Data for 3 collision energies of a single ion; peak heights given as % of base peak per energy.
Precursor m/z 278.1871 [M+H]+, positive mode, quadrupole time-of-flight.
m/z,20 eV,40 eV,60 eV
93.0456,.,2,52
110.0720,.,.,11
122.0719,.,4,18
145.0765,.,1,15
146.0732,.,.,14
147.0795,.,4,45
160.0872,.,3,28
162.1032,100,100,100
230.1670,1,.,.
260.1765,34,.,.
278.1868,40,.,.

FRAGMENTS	260.1765 C15H22N3O+, 162.1032 C9H12N3+, 160.0872 C9H10N3+, 146.0732 C8H8N3+, 145.0765 C9H9N2+, 122.0719 C6H8N3+, 110.0720 C5H8N3+, 93.0456 C5H5N2+
FORMULA	C15H23N3O2
SMILES	Cc1ccnc(N2CCCC2C2COCCC2(C)O)n1
NAME	4-methyl-3-[1-(4-methylpyrimidin-2-yl)pyrrolidin-2-yl]oxan-4-ol
